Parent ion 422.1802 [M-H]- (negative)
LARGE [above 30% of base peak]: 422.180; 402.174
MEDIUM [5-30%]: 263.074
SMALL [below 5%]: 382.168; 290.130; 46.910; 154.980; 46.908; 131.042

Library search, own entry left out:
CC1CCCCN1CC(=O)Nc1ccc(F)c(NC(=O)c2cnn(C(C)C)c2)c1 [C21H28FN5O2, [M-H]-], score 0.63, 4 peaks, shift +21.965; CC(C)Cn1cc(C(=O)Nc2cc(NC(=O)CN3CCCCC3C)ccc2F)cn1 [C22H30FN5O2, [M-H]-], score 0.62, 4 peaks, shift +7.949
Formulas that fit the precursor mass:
C20H24F3N5O2 (-1.7 ppm), C23H31F2NS2 (+2.1 ppm), C15H27F6N5S (-3.9 ppm), C19H30N5O2PS (+4.0 ppm), C17H25F4N5O3 (-4.4 ppm); 60 CHNOPSFCl formulas within 5 ppm
Suggest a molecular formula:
C20H24F3N5O2
What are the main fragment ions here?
402.174 C20H22F2N5O2-, 382.168 C20H21FN5O2-
Neutral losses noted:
FH (hydrogen fluoride) to 402.174
Unsaturation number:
10
Functional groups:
amide, tertiary amine, benzene ring, piperidine, pyrazole, aryl fluoride
Translate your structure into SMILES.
CC1CCCCN1CC(=O)Nc1ccc(F)c(NC(=O)c2cnn(C)c2C(F)F)c1
MS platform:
Orbitrap ID-X
Which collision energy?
NCE 20
